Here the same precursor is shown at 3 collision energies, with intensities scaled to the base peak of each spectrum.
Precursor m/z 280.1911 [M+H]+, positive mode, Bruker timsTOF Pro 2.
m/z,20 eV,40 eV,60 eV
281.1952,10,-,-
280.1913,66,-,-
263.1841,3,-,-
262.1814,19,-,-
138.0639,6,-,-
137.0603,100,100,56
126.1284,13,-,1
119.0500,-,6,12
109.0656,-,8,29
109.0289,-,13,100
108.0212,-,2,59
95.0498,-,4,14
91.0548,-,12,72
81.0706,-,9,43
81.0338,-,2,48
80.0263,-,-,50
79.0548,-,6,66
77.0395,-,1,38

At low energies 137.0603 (C8H9O2+) dominates the spectrum; 109.0289 (C6H5O2+) does so at high energies.
1. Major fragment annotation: 262.1814 C16H24NO2+; 137.0603 C8H9O2+; 126.1284 C8H16N+; 119.0500 C8H7O+; 109.0656 C7H9O+; 109.0289 C6H5O2+; 108.0212 C6H4O2+; 95.0498 C6H7O+
2. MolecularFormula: C16H25NO3
3. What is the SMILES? CCCc1occc1C(=O)N1CCC(O)CC(C)(C)C1
